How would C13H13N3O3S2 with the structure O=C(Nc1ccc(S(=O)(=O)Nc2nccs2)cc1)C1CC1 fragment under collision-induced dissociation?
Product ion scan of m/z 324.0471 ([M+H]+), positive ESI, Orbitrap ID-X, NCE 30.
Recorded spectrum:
69.0334=14 (C4H5O+)
100.0088=5 (C3H4N2S+)
101.0166=11 (C3H5N2S+)
108.0442=3
120.0442=3 (C7H6NO+)
132.0807=3 (C9H10N+)
156.0112=33 (C6H6NO2S+)
160.0756=33 (C10H10NO+)
162.0912=3 (C10H12NO+)
176.0705=10
188.0818=5
224.0376=100 (C10H10NO3S+)
324.0470=22 (C13H14N3O3S2+)
